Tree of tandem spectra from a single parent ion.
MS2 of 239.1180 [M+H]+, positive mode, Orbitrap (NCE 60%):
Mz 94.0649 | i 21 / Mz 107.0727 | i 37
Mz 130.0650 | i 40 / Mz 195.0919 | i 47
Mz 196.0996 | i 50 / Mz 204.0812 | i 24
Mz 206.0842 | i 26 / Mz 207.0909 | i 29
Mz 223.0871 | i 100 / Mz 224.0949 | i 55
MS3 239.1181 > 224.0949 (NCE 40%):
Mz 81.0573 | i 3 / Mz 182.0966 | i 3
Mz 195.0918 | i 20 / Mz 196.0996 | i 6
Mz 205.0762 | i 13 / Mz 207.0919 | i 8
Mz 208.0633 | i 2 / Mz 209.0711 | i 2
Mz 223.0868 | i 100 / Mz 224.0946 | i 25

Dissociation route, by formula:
C15H15N2O+ -(CH3)-> C14H12N2O+
What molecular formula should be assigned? C15H14N2O
Class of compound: Indolines
Putative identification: Semaxanib
2D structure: Cc1cc(C)c(C=C2C(=O)Nc3ccccc32)[nH]1
